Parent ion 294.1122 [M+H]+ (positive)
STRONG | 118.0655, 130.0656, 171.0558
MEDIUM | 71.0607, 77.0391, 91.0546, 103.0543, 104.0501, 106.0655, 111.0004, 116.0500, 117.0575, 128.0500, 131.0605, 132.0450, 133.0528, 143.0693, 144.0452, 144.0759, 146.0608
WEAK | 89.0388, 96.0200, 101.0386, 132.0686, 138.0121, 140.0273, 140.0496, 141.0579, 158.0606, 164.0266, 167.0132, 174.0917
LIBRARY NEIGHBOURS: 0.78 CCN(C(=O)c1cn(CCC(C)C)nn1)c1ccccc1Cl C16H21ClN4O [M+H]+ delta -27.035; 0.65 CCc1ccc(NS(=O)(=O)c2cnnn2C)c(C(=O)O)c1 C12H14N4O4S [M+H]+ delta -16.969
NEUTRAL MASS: 293.1043
FORMULA: C13H16ClN5O
FRAGMENTS: 146.0608 C9H8NO+; 130.0656 C9H8N+; 128.0500 C9H6N+; 118.0655 C8H8N+; 117.0575 C8H7N+
SMILES: CCN(C(=O)c1cn(CCN)nn1)c1cccc(Cl)c1
INSTRUMENT: Bruker timsTOF Pro 2
COLLISION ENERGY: 60 eV
CCS: 164.5
